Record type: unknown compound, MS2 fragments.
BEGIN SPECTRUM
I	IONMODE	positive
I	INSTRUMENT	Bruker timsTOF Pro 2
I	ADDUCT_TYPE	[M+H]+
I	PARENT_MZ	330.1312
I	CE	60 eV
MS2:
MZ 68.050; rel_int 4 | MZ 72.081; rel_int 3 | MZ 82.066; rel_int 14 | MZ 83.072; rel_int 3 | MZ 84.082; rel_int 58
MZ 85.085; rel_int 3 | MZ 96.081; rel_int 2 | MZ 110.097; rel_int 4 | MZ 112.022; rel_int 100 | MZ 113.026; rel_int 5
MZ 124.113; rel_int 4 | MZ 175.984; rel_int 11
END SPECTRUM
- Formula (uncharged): C14H23N3O2S2
- Elucidated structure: CCc1ncc(S(=O)(=O)N2CCC(CN3CCCC3)C2)s1
- Library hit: 2-ethyl-5-({3-[(pyrrolidin-1-yl)methyl]pyrrolidin-1-yl}sulfonyl)-1,3-thiazole
